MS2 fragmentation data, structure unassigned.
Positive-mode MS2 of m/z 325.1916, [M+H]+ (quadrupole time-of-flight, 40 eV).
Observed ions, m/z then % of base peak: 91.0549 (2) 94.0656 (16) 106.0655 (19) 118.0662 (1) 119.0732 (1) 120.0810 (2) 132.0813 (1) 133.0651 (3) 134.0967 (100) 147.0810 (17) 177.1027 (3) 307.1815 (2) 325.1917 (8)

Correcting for [M+H]+, the parent compound comes out at 325.1916 - 1.0073 = 324.1843 Da.
Formula: C20H24N2O2, +1.7 ppm, RDBE 10 (one of 27 candidates at 10 ppm).
Peak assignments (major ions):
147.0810 C10H11O+, loss of C10H14N2O
134.0967 C9H12N+, loss of C11H13NO2
106.0655 C7H8N+, loss of C13H17NO2
94.0656 C6H8N+, loss of C14H17NO2
These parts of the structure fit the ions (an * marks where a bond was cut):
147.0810 *C1CCc2ccc(OC)cc21
134.0967 *C(C)(C)c1ccc(C)nc1
94.0656 *c1ccc(C)nc1
Conclusion: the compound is COc1ccc2c(c1)C(C(=O)NC(C)(C)c1ccc(C)nc1)CC2, formula C20H24N2O2.
